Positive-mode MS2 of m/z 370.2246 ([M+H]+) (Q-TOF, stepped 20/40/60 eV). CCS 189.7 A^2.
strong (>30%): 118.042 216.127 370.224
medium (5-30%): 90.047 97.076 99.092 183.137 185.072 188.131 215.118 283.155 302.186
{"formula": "C20H27N5O2", "smiles": "CC(C)NC(=O)CN1CCN(C(=O)c2ccc(Cn3ccnc3)cc2)CC1"}
